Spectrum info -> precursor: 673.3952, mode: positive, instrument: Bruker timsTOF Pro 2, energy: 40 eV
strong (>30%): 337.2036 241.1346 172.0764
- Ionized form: [2M+H]+
- So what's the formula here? C20H24N4O
- Give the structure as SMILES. c1c(C2CCCN2C(=O)c2cc3c(C)cc(C)cc3[nH]2)c(C)nn1C
